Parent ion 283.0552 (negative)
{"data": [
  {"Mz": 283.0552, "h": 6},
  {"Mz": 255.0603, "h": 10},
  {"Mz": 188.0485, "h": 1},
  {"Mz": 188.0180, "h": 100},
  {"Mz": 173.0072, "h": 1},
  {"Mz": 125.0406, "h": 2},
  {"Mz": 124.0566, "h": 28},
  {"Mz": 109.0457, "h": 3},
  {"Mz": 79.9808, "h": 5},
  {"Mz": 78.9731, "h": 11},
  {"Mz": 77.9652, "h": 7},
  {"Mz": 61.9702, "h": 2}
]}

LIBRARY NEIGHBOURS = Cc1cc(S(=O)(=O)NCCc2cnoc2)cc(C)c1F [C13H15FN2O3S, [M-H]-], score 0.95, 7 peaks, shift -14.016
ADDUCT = [M-H]-
FORMULA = C12H13FN2O3S
FRAGMENTS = 255.0603 C11H12FN2O2S-, 78.9731 HNO2S-, 77.9652 NO2S-
SMILES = Cc1c(F)cccc1S(=O)(=O)NCCc1cnoc1
INSTRUMENT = Orbitrap ID-X
COLLISION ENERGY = NCE 15/20/60 merged
